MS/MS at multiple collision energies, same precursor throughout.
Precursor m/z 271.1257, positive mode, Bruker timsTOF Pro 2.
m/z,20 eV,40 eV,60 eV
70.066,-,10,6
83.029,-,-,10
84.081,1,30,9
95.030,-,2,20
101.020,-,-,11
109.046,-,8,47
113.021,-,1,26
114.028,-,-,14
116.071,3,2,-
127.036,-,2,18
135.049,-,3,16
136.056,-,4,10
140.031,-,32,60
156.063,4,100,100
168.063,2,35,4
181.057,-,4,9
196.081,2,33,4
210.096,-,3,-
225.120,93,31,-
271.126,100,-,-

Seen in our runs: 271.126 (C13H17F2N2O2+) tops the low-energy scan, 156.063 (C8H8F2N+) tops the high-energy scan.
1. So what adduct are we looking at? [M+H]+
2. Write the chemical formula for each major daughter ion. 225.120 C12H15F2N2+; 196.081 C10H10F2N2+; 168.063 C9H8F2N+; 156.063 C8H8F2N+; 140.031 C7H4F2N+; 136.056 C8H7FN+; 127.036 C7H5F2+; 114.028 C6H4F2+
3. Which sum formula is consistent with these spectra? C13H16F2N2O2
4. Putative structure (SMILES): CC(C(=O)O)N1CCN(c2cc(F)ccc2F)CC1
5. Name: 2-[4-(2,5-difluorophenyl)piperazin-1-yl]propanoic acid
